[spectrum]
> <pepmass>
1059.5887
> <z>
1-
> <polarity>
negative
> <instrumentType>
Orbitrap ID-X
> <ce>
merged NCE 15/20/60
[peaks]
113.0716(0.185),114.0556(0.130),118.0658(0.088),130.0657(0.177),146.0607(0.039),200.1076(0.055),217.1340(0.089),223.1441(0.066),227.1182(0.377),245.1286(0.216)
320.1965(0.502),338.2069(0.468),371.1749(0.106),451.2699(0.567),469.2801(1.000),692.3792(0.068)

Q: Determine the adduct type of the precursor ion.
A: [M+HCOO]-
Q: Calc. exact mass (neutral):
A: 1014.5943
Q: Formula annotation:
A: C58H78N8O8
Q: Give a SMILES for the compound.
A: CNC(C)C(=O)NC(C(=O)N1CCCC1C(=O)NC1c2ccccc2CC1OCC#CC#CCOC1Cc2ccccc2C1NC(=O)C1CCCN1C(=O)C(NC(=O)C(C)NC)C1CCCCC1)C1CCCCC1
